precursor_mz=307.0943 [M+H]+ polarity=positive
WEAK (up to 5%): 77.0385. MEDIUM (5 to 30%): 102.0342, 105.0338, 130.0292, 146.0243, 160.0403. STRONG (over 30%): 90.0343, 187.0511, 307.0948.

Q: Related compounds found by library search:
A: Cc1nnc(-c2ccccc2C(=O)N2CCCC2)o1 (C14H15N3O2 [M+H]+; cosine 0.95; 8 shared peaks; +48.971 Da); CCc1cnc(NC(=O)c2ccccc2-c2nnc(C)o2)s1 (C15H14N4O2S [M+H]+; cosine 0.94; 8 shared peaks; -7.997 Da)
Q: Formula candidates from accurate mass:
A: C12H19O7P (+0.6 ppm), C15H10N6O2 (+1.6 ppm), C10H11ClN10 (+4.4 ppm), C10H16FN4O4P (-7.5 ppm), C11H16ClFN4O3 (-8.1 ppm); 64 CHNOPSFCl formulas within 10 ppm
Q: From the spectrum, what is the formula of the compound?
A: C15H10N6O2
Q: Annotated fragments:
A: 130.0292 C8H4NO+; 77.0385 C6H5+
Q: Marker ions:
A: 77.0385 = phenyl
Q: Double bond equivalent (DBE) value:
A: 14
Q: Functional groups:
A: benzene ring
Q: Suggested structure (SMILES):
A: c1(-c2ccccc2-c2nnc(C)o2)nc(-c2cnccn2)no1
Q: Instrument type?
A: Bruker timsTOF Pro 2
Q: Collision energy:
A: 20/40/60 eV combined
Q: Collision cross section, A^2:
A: 164.1
